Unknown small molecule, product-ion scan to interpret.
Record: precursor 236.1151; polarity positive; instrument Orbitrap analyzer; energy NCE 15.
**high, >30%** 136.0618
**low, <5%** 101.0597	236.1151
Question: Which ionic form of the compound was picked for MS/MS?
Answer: [M+H]+
Question: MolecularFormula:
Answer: C10H13N5O2
Question: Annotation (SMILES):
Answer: CC1OC(n2cnc3c(N)ncnc32)CC1O
Question: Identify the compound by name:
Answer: 2',5'-Dideoxyadenosine
